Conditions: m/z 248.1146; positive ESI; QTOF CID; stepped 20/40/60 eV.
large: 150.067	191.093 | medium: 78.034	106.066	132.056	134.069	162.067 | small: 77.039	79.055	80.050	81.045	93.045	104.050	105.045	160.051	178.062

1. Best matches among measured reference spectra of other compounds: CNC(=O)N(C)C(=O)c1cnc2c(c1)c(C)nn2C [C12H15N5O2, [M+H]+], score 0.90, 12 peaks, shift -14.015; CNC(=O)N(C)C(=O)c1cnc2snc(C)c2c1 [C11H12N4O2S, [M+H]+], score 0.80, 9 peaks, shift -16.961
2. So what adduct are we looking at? [M+H]+
3. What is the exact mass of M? 247.1069
4. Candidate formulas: C11H13N5O2 (+1.6 ppm), C8H14FN5O3 (-3.0 ppm), C11H21NOS2 (+3.5 ppm), C9H18N3O3P (-5.1 ppm), C6H13F4N5O (+6.9 ppm); 10 CHNOPSFCl formulas within 10 ppm
5. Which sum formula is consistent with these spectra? C11H13N5O2
6. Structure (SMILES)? CNC(=O)N(C)C(=O)c1cnc2[nH]nc(C)c2c1
